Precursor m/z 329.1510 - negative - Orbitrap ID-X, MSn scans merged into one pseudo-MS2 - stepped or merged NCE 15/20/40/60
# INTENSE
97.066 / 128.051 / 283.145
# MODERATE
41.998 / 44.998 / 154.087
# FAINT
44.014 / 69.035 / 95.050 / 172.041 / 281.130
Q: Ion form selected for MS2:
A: [M+HCOO]-
Q: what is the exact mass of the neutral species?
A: 284.1525
Q: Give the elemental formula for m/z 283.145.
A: C17H19N2O2-
Q: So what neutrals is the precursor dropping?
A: CH2O2 (formic acid from the adduct) to 283.145
Q: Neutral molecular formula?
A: C17H20N2O2
Q: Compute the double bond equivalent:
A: 9
Q: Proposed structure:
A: O=C(NCC1(CO)CCCC1)c1ccnc2ccccc12
